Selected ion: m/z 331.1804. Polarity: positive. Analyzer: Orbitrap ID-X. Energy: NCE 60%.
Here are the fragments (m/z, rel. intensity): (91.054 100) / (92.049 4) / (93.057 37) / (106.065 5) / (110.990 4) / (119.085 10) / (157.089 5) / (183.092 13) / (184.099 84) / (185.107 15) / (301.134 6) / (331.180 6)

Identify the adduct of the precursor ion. [M+H]+
Possible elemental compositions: C22H22N2O (-0.3 ppm), C14H24ClFN6 (-1.1 ppm), C12H28F2N4S2 (+2.4 ppm), C15H19FN8 (+4.4 ppm), C11H25ClF2N6O (-4.6 ppm); 18 CHNOPSFCl formulas within 5 ppm
Which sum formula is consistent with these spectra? C22H22N2O
Q: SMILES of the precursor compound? CCC(C(=O)Nc1ccc(Cc2ccncc2)cc1)c1ccccc1
